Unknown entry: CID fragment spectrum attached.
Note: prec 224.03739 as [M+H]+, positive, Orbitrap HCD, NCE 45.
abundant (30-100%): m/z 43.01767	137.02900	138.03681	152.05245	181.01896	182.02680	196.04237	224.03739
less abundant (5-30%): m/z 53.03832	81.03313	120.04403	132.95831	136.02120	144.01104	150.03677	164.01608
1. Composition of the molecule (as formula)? C10H9NO3S
2. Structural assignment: Cc1ccc(-c2nc(C)c(C(=O)O)s2)o1
